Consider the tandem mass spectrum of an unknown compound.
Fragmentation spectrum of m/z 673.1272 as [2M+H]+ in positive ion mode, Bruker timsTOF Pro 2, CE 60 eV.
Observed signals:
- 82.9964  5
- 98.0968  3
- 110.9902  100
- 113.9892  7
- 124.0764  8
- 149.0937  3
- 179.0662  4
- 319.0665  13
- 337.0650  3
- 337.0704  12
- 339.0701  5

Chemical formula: C15H16N2O3S2
SMILES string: Cc1nc(C2CCN(C(=O)c3ccsc3)CC2)sc1C(=O)O
